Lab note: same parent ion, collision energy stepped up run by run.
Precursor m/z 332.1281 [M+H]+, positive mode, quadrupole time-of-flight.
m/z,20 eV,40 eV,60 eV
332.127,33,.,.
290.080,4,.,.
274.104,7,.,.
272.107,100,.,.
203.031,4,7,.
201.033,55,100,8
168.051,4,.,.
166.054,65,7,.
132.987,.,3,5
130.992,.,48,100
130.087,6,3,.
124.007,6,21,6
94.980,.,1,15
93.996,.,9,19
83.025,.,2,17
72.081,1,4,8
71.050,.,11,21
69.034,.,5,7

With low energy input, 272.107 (C11H18N3O3S+) is the prominent product ion; with high energy input, 130.992 (C3H3N2O2S+) is.
Annotated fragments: 272.107 C11H18N3O3S+, 201.033 C7H9N2O3S+, 166.054 C5H12NO3S+, 130.992 C3H3N2O2S+, 124.007 C2H6NO3S+, 71.050 C4H7O+. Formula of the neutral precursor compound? C13H21N3O5S. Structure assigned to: methyl 2-[N-propyl-1-(oxolan-3-yl)-1H-pyrazole-4-sulfonamido]acetate. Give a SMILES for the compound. CCCN(CC(=O)OC)S(=O)(=O)c1cnn(C2CCOC2)c1.
